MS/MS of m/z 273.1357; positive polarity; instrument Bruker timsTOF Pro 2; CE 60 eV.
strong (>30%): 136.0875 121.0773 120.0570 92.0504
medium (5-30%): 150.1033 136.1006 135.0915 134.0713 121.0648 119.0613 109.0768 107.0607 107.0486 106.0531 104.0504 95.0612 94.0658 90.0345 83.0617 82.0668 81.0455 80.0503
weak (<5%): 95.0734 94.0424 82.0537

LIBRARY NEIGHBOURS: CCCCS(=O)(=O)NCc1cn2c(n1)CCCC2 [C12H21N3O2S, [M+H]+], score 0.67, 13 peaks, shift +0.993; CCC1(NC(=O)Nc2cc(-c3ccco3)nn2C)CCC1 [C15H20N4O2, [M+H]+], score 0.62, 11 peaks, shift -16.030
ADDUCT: [M+H]+
FORMULA: C14H16N4O2
PRECURSOR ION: C14H17N4O2+
GROUPS: amide, pyridine, pyrazole
NAME: 1-{7-methyl-2H,4H,5H,6H,7H-pyrazolo[4,3-c]pyridin-5-yl}-2-(pyridin-3-yloxy)ethan-1-one
SMILES: CC1CN(C(=O)COc2cccnc2)Cc2c[nH]nc21
